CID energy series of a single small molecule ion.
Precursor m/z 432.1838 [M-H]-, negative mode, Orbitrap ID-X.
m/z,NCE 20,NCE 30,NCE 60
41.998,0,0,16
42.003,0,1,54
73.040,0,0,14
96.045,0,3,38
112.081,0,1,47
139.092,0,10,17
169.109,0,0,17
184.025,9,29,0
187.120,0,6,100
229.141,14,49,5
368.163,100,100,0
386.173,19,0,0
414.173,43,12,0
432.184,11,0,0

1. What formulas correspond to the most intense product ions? 414.173 C15H24N7O7-, 229.141 C8H17N6O2-, 184.025 C7H6NO5-, 169.109 C7H13N4O-, 96.045 C5H6NO-, 73.040 C2H5N2O-, 41.998 CNO-
2. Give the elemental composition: C15H27N7O8
3. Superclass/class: Carboxylic acids and derivatives / Amino acids, peptides, and analogues
4. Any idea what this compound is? Arg-gly-asp-ser
5. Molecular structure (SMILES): NC(N)=NCCCC(N)C(=O)NCC(=O)NC(CC(=O)O)C(=O)NC(CO)C(=O)O
